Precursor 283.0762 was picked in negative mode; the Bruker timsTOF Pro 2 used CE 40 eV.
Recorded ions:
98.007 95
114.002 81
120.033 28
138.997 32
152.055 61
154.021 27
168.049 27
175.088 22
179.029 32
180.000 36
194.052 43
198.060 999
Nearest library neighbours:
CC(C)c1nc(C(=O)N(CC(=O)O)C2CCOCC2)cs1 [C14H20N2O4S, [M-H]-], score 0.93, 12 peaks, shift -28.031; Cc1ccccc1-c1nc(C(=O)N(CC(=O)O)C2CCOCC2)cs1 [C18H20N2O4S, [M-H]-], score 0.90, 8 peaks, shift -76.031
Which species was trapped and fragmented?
[M-H]-
Monoisotopic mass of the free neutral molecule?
284.0831
Based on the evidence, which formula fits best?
C12H16N2O4S
Write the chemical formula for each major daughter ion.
194.052 C9H10N2OS-; 180.000 C7H4N2O2S-; 179.029 C8H7N2OS-; 138.997 C5H3N2OS-; 114.002 C4H4NOS-; 98.007 C4H4NS-
Contained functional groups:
carboxylic acid, amide, thiazole
Molecular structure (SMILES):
Cc1nc(C(=O)N(CC(=O)O)C2CCOCC2)cs1
